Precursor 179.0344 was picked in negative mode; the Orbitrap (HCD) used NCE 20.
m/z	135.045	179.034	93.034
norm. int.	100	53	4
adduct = [M-H]-
neutral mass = 180.0423
formula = C9H8O4
fragments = 135.045 C8H7O2-, 93.034 C6H5O-
smiles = CC(=O)c1ccc(O)c(C(=O)O)c1
name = 5-Acetylsalicylic acid
